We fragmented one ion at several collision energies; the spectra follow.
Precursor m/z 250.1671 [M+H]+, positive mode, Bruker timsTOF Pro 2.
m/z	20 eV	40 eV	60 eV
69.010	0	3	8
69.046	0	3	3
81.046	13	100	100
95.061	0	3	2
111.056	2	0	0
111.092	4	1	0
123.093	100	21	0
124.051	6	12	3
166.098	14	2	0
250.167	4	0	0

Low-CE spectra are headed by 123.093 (C7H11N2+); high-CE spectra are headed by 81.046 (C4H5N2+).
Q: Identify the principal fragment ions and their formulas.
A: 124.051 C5H6N3O+, 123.093 C7H11N2+, 81.046 C4H5N2+
Q: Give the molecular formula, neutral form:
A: C12H19N5O
Q: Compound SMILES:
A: CCCn1cc(CNc2nc(C(C)C)no2)cn1
